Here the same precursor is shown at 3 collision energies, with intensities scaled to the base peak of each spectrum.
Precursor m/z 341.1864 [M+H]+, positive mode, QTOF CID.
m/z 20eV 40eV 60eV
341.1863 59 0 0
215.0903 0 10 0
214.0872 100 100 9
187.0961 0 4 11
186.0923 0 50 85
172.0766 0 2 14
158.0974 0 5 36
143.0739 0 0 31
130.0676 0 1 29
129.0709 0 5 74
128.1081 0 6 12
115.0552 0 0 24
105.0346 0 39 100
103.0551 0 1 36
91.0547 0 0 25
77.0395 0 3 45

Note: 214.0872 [C13H12NO2+] is the top peak at low CE, replaced by 105.0346 [C7H5O+] once the energy is high.
FORMULA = C20H24N2O3
SMILES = O=C(CCCc1ncc(-c2ccccc2)o1)N1CCC2(CCOC2)C1
